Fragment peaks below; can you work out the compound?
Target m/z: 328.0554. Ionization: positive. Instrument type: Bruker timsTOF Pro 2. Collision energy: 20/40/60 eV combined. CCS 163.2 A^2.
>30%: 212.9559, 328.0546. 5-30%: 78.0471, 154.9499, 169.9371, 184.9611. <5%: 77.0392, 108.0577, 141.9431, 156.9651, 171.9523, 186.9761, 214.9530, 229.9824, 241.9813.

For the [M+H]+ case the neutral comes to 328.0554 - 1.0073 = 327.0481 Da.
The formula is C14H18BrNO3 (+3.4 ppm, RDBE 6).
Which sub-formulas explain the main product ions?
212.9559 C8H6BrO2+, loss of C6H13NO
184.9611 C7H6BrO+, loss of C7H13NO2
169.9371 C6H3BrO+, loss of C8H16NO2
154.9499 C6H4Br+, loss of C8H15NO3
78.0471 C6H6+, loss of C8H13BrNO3
Possible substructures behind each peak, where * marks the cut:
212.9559 *C(=O)c1cc(OC)ccc1Br
184.9611 *c1cc(OC)ccc1Br
169.9371 *Oc1ccc(Br)c(*)c1
154.9499 *c1ccc(Br)c(*)c1
With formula C14H18BrNO3, the structure that explains the spectrum is CCC1(CNC(=O)c2cc(OC)ccc2Br)COC1.
